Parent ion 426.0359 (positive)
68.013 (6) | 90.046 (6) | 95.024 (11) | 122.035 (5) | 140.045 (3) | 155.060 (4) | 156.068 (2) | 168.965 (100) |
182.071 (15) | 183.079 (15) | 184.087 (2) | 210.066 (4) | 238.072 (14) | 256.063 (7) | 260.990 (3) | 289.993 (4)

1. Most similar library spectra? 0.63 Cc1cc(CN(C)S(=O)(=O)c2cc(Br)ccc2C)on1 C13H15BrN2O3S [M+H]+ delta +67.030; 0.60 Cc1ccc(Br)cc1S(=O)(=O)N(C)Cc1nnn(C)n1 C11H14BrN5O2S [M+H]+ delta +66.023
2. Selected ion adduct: [M+H]+
3. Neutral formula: C19H13BrFN5O
4. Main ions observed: 256.063 C12H7FN5O+, 238.072 C12H8N5O+, 183.079 C11H9N3+, 182.071 C11H8N3+, 168.965 C7H6Br+
5. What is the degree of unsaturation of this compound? 15
6. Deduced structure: Fc1ccccc1-c1noc(-c2cncnc2NCc2ccccc2Br)n1
7. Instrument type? Orbitrap ID-X
8. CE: NCE 60
